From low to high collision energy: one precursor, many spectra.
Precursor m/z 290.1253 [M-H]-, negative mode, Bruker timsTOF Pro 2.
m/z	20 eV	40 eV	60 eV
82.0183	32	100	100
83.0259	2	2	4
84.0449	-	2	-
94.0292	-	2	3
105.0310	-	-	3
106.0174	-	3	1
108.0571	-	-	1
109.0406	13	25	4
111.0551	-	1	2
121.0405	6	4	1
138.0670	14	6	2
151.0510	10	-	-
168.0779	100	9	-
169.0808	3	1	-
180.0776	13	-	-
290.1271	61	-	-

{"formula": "C13H17N5O3", "smiles": "Cn1ccc(CC(=O)NC2COCC2Oc2cn[nH]c2)n1"}
